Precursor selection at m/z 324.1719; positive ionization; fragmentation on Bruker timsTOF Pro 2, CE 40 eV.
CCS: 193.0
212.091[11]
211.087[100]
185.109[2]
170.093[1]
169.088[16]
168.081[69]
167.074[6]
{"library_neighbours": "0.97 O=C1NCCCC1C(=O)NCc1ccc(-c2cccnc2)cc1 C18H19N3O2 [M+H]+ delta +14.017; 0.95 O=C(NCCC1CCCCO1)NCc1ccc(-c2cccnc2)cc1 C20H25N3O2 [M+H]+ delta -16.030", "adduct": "[M+H]+", "formula": "C19H21N3O2", "fragments": "211.087 C13H11N2O+; 168.081 C12H10N+; 167.074 C12H9N+", "groups": "amide; lactam; benzene ring; pyridine", "smiles": "CN1CCCC(C(=O)NCc2ccc(-c3cccnc3)cc2)C1=O"}
